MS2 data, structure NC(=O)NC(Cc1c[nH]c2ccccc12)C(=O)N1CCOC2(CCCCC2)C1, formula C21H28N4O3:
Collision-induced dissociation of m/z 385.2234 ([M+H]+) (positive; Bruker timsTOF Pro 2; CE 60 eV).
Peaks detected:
(95.086,440)|(117.058,276)|(130.065,437)|(132.082,793)|(142.066,475)|(144.081,119)|(155.127,82)|(156.138,491)|(159.092,999)|(160.099,103)|(167.061,437)|(169.073,122)|(169.077,157)|(170.060,376)|(185.071,342)
CCS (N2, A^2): 272.8
